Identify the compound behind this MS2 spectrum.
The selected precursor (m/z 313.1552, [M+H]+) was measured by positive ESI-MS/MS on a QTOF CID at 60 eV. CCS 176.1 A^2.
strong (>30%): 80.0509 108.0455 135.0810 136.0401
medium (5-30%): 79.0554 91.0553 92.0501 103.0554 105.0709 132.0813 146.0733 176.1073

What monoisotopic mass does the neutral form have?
312.1474
Parent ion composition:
C18H21N2O3+
Which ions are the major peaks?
136.0401 C7H6NO2+, 135.0810 C9H11O+, 108.0455 C6H6NO+
m/z 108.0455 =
C6H6NO+
Single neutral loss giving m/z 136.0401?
C11H15NO
What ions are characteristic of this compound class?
91.0553 = benzyl/tropylium
From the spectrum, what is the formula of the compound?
C18H20N2O3
What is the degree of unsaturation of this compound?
10
Contained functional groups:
amide; methoxy; benzene ring; pyridine
Molecular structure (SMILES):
COc1ccc2c(c1)CCCN(C(=O)c1c[nH]c(=O)cc1C)C2
Proposed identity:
5-(7-methoxy-2,3,4,5-tetrahydro-1H-2-benzazepine-2-carbonyl)-4-methyl-1,2-dihydropyridin-2-one
